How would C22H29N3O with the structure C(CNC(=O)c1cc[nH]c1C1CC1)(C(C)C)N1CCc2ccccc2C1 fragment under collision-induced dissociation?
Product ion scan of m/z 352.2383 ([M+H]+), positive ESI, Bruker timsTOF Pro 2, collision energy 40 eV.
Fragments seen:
m/z = 79.0547; 80.0507; 106.0655; 108.0811; 134.0602; 146.0966; 151.0869; 163.0871; 202.1593; 219.1494
int = 3; 3; 47; 15; 100; 9; 6; 3; 3; 11
ion = C6H7+; C5H6N+; C7H8N+; C7H10N+; C8H8NO+; C10H12N+; C8H11N2O+; C9H11N2O+; C14H20N+; C13H19N2O+
